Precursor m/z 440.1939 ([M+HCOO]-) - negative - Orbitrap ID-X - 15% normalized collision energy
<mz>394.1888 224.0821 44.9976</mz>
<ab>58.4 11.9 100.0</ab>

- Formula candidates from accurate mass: C21H25N5O3 (-0.1 ppm), C12H27FN9O3P (-0.4 ppm), C13H27ClFN9O2 (-0.8 ppm), C19H30N3O4P (-4.3 ppm), C20H30ClN3O3 (-4.7 ppm); 31 CHNOPSFCl formulas within 5 ppm
- Anyone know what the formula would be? C21H25N5O3
- Fragment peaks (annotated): 394.1888 C21H24N5O3-, 224.0821 C13H10N3O-
- Functional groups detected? amide, tertiary amine, benzene ring, pyridine, morpholine, imidazole
- What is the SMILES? O=C(Cn1c(=O)n(-c2ccccc2)c2ncccc21)NCCCN1CCOCC1
- Name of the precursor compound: N-[3-(MORPHOLIN-4-YL)PROPYL]-2-{2-OXO-3-PHENYL-1H,2H,3H-IMIDAZO[4,5-B]PYRIDIN-1-YL}ACETAMIDE
